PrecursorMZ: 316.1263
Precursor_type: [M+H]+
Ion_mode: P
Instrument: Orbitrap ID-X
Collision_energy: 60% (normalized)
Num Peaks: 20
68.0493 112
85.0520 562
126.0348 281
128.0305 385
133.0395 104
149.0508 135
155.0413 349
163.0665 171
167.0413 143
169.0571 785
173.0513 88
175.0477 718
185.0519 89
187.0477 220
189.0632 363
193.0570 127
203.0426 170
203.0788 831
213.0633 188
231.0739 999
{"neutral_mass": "315.1195", "formula": "C14H16F3N3O2", "rdbe": "7", "groups": "amide; aniline nitrogen; pyridine; morpholine; trifluoromethyl", "smiles": "O=C(NC1CC1)C1CN(c2ncccc2C(F)(F)F)CCO1"}
